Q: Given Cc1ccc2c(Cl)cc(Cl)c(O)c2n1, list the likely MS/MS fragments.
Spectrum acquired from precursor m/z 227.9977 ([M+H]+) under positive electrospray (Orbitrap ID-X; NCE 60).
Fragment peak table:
164.0263 100
193.0291 87
165.0341 55
129.0572 50
227.9983 50
102.0463 22
128.0494 19
179.0134 15
137.0152 14
130.0651 5
158.0601 4
192.0213 4
180.0213 4
119.0490 4
226.9905 3
